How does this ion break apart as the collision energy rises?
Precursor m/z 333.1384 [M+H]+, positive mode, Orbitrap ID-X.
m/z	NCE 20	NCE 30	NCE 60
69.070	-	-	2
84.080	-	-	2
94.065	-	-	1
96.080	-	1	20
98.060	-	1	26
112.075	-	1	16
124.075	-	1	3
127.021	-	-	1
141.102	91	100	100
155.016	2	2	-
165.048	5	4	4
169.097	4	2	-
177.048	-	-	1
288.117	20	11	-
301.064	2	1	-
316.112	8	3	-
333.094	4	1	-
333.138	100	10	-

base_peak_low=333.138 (C16H21N4O2S+); base_peak_high=141.102 (C7H13N2O+)
{"formula": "C16H20N4O2S", "smiles": "Cc1ccc2nc(NC(=O)CN3CCC(C(N)=O)CC3)sc2c1", "name": "1-{2-[(6-methyl-1,3-benzothiazol-2-yl)amino]-2-oxoethyl}piperidine-4-carboxamide"}
